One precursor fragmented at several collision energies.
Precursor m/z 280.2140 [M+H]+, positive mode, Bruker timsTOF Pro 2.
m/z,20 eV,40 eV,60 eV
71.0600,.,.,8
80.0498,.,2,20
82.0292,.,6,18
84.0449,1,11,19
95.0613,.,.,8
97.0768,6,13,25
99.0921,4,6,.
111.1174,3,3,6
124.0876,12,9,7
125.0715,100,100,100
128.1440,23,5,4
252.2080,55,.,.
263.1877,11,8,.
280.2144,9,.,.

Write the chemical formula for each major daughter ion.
263.1877 C14H23N4O+, 128.1440 C8H18N+, 84.0449 C4H6NO+, 82.0292 C4H4NO+, 80.0498 C5H6N+
Candidate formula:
C14H25N5O
Which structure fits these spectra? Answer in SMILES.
NCCCn1cc(C(=O)NCCC2CCCCC2)nn1
Name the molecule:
1-(3-aminopropyl)-N-(2-cyclohexylethyl)-1H-1,2,3-triazole-4-carboxamide
